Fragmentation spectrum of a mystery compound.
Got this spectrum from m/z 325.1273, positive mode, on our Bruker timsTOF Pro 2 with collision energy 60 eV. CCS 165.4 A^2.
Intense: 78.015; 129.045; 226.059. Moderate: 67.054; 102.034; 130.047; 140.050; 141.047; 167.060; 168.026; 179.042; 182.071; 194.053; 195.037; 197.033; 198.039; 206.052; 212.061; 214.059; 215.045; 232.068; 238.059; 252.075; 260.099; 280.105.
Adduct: [M+H]+
Formula: C15H15F3N4O
Name: 1-[2-(trifluoromethyl)quinazolin-4-yl]piperidine-3-carboxamide
Smiles: NC(=O)C1CCCN(c2nc(C(F)(F)F)nc3ccccc23)C1
